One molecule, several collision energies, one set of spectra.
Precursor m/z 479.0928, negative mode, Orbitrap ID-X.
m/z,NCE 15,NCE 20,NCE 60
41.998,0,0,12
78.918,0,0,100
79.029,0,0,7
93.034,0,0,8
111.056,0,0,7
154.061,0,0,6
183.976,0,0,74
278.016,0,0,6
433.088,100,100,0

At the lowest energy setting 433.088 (C19H22BrN4O3-) is the base peak; at the highest, 78.918 (Br-) is.
State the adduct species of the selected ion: [M+HCOO]-. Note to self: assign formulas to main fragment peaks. 433.088 C19H22BrN4O3-; 78.918 Br-; 41.998 CNO-. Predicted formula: C19H23BrN4O3. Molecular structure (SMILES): COc1nn(C)cc1C(=O)N1CCC(C(=O)Nc2ccc(Br)c(C)c2)CC1. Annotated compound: N-(4-bromo-3-methylphenyl)-1-(3-methoxy-1-methyl-1H-pyrazole-4-carbonyl)piperidine-4-carboxamide.
